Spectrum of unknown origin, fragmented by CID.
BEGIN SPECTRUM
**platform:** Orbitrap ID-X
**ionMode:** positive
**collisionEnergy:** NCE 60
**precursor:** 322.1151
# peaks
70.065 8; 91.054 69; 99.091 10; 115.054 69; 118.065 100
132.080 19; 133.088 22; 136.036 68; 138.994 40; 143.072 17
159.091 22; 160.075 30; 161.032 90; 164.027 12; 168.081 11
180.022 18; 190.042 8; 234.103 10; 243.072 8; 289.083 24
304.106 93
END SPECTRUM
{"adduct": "[M+H]+", "precursor_ion": "C16H15F3N3O+", "fragments": "304.106 C16H13F3N3+; 161.032 C6H4F3N2+; 118.065 C8H8N+", "neutral_losses": "H2O (water) to 304.106", "formula": "C16H14F3N3O", "rdbe": "10", "smiles": "Cc1nc(C(=O)N2c3ccccc3CC2C)cc(C(F)(F)F)n1"}
